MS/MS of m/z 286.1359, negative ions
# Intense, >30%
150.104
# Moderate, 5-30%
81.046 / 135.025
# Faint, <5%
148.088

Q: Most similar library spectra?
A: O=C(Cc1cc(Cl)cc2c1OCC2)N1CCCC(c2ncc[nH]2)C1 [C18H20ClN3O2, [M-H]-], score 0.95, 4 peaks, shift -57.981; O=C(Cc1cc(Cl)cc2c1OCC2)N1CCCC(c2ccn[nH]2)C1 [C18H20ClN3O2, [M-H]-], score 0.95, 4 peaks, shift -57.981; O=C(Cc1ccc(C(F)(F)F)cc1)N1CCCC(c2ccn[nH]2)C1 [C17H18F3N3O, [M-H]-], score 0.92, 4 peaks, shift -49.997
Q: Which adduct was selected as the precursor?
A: [M-H]-
Q: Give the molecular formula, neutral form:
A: C16H18FN3O
Q: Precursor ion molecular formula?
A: C16H17FN3O-
Q: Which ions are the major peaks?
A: 150.104 C8H12N3-; 148.088 C8H10N3-; 135.025 C8H4FO-
Q: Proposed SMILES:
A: O=C(Cc1cccc(F)c1)N1CCCC(c2ccn[nH]2)C1
Q: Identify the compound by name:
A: 2-(3-fluorophenyl)-1-[3-(1H-pyrazol-5-yl)piperidin-1-yl]ethan-1-one
Q: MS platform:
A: Bruker timsTOF Pro 2
Q: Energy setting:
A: 40 eV
Q: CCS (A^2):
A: 168.1
